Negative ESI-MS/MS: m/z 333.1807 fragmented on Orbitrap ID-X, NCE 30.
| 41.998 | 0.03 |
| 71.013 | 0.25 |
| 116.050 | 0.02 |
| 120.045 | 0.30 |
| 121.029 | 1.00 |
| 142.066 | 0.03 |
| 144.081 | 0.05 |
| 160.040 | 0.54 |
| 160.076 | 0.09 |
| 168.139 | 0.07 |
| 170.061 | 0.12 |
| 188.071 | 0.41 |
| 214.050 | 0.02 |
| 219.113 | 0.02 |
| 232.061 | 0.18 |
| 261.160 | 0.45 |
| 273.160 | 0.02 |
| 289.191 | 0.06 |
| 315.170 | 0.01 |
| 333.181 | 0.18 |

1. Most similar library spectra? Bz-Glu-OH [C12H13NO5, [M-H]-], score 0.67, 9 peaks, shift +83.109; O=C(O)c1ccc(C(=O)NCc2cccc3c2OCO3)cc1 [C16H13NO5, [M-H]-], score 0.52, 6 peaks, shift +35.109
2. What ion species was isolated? [M-H]-
3. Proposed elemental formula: C18H26N2O4
4. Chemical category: Carboxylic acids and derivatives / Amino acids, peptides, and analogues
5. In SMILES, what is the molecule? CCCN(CCC)C(=O)C(CCC(=O)O)NC(=O)c1ccccc1
6. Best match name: proglumide
